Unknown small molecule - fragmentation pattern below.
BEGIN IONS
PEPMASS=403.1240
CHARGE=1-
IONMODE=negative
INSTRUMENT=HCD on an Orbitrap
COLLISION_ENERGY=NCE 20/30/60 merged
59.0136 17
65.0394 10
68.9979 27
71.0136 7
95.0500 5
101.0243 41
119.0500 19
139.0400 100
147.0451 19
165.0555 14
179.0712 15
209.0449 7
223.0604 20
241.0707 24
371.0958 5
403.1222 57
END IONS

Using [M-H]-, the arithmetic 403.1240 + 1.0073 gives 404.1313 Da for M.
A 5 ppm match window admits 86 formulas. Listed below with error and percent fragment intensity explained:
C17H23F2N2O5P 0.0 ppm, 100%
C16H19F3N4O5 +1.3 ppm, 100%
C17H24O11 -1.4 ppm, 98%
C14H16N10O5 +1.9 ppm, 100%
C18H25FO7S +1.9 ppm, 100%
Fragment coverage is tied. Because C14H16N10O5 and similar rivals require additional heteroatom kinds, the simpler C17H24O11 is chosen (-1.4 ppm; RDBE 6).
Taking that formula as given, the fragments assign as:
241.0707 C11H13O6-, loss of an anhydrohexose (C6H10O5)
223.0604 C11H11O5-, loss of a hexose (C6H12O6)
147.0451 C9H7O2-, loss of C8H16O9
139.0400 C7H7O3-, loss of C10H16O8
119.0500 C8H7O-, loss of C9H16O10
101.0243 C4H5O3-, loss of C13H18O8
68.9979 C3HO2-, loss of C14H22O9
Here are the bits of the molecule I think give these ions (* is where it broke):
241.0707 *OC1OC=C(C(=O)OC)C2CCC(C(=O)O)C12
223.0604 *C1OC=C(C(=O)OC)C2CCC(C(=O)O)C12
101.0243 *OC=C(*)C(=O)OC
NPClassifier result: Terpenoids > Monoterpenoids > Iridoids monoterpenoids
Where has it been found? Forsythia europaea
So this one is 11-Methylforsythide, C17H24O11, with SMILES COC(=O)C1=COC(OC2OC(CO)C(O)C(O)C2O)C2C(C(=O)O)CCC12.
